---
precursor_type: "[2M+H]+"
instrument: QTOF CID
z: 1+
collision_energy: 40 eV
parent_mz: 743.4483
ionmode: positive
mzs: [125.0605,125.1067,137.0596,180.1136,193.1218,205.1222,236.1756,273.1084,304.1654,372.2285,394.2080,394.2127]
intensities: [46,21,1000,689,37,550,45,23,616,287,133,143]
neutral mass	371.2209
precursor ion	C42H59N6O6+
fragments	372.2285 C21H30N3O3+, 304.1654 C16H22N3O3+, 205.1222 C13H17O2+, 193.1218 C12H17O2+, 180.1136 C9H14N3O+, 137.0596 C8H9O2+, 125.0605 C7H9O2+
formula	C21H29N3O3
rdbe	9
groups	methoxy, nitrile, urea, benzene ring
smiles	C1CCC(C#N)C(NC(=O)NCc2ccc(OC3CCCC3)c(OC)c2)C1
